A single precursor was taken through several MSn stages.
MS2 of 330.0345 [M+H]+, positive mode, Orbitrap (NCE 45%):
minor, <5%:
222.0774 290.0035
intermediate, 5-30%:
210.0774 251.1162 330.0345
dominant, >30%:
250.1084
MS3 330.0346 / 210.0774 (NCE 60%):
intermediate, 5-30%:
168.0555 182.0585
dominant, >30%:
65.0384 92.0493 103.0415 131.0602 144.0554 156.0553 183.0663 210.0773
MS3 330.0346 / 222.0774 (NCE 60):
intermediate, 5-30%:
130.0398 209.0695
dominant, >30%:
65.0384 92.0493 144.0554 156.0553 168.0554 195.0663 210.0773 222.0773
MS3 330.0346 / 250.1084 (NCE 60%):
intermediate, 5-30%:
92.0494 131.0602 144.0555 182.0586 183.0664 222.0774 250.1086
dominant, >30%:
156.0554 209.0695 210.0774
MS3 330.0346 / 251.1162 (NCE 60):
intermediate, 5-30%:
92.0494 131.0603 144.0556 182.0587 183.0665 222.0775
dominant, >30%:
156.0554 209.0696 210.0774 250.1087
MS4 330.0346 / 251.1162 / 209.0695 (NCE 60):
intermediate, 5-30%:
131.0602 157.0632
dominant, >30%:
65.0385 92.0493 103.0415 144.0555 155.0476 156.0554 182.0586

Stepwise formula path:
C14H13BrN5+, minus C3H5Br gives C11H8N5+
C14H13BrN5+, minus C2H5Br gives C12H8N5+
C14H13BrN5+, minus BrH gives C14H12N5+
C14H13BrN5+, minus Br gives C14H13N5+, minus C3H6 gives C11H7N5+
1. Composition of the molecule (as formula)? C14H12BrN5
2. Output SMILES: Brc1ccccc1Nc1ncnc2c1ncn2C1CC1
